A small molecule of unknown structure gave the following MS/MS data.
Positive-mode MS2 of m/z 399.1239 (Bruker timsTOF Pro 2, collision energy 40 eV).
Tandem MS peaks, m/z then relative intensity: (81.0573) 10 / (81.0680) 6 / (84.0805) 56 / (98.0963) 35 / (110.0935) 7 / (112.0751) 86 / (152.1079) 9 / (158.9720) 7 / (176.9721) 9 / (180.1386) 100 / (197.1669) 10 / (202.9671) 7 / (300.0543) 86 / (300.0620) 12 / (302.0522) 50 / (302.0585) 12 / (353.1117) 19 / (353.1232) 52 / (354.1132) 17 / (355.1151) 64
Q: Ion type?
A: [M+H]+
Q: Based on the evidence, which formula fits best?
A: C19H24Cl2N2O3
Q: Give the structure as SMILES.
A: C1CN(C(C(=O)O)c2cccc(Cl)c2Cl)CCC1CN1CCCCC1=O
